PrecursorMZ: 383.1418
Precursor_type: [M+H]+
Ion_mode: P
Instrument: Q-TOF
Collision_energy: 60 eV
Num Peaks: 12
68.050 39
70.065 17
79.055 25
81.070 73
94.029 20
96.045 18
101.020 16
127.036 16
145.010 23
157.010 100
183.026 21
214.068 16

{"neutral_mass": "382.1340", "precursor_ion": "C18H21F2N2O5+", "formula": "C18H20F2N2O5", "rdbe": "9", "smiles": "O=C(O)C1CCC(NC(=O)N2CC3Oc4c(F)ccc(F)c4OC3C2)CC1"}
